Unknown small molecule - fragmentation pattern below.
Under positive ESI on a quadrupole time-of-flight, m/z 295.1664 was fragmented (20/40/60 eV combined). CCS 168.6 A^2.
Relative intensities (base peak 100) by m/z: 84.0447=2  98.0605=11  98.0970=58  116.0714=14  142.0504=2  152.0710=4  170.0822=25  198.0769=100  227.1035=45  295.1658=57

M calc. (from [M+H]+): 295.1664 - 1.0073 = 294.1591 Da
Neutral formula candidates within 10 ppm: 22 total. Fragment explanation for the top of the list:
C8H22N8O2S +1.6 ppm, 99%
C15H22N2O4 +4.0 ppm, 100%
C9H23N6O3P +7.5 ppm, 99%
C8H19FN8O3 +9.2 ppm, 99%
Top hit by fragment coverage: C15H22N2O4 [+4.0 ppm, RDBE 6]
Product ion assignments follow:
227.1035 C10H15N2O4+, loss of C5H8
198.0769 C9H12NO4+, loss of C6H11N
170.0822 C8H12NO3+, loss of C7H11NO
116.0714 C5H10NO2+, loss of C10H13NO2
98.0970 C6H12N+, loss of C9H11NO4
Each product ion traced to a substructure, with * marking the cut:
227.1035 *N1CC(C(=O)N2CCC(C(=O)O)C2)CC1=O
198.0769 *C(=O)CC(*)C(=O)N1CCC(C(=O)O)C1
116.0714 *N1CCC(C(=O)O)C1
98.0970 *CN(*)C1CCCC1
The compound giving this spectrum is 1-(1-cyclopentyl-5-oxopyrrolidine-3-carbonyl)pyrrolidine-3-carboxylic acid, C15H22N2O4, SMILES O=C(O)C1CCN(C(=O)C2CC(=O)N(C3CCCC3)C2)C1.
